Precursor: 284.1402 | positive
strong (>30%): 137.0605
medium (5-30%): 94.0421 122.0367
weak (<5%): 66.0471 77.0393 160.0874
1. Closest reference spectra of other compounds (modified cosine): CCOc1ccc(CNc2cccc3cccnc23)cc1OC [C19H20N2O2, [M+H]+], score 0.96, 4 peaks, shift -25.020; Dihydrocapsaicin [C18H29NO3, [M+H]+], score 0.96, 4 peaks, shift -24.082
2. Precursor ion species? [M+H]+
3. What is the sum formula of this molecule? C16H17N3O2
4. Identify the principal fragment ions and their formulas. 137.0605 C8H9O2+
5. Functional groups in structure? phenol, methoxy, nitrile, benzene ring, pyridine
6. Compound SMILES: N#Cc1ccc(C)nc1N(C)Cc1ccc(OC)c(O)c1
7. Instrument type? Bruker timsTOF Pro 2
8. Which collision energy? 20/40/60 eV combined
9. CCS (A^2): 165.9
